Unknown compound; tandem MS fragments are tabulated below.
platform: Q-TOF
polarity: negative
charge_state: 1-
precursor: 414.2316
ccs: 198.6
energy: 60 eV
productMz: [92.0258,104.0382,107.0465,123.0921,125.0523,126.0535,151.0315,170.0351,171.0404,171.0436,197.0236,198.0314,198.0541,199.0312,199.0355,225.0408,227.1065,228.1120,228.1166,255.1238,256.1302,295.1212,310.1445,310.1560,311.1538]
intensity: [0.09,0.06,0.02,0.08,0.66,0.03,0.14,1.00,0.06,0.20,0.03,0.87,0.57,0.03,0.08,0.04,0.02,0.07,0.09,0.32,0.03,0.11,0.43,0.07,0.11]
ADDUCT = [M-H]-
FORMULA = C22H30FN5O2
SMILES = CC(C)Cn1cc(C(=O)Nc2cc(NC(=O)CN3CCCCC3C)ccc2F)cn1
NAME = N-{2-fluoro-5-[2-(2-methylpiperidin-1-yl)acetamido]phenyl}-1-(2-methylpropyl)-1H-pyrazole-4-carboxamide
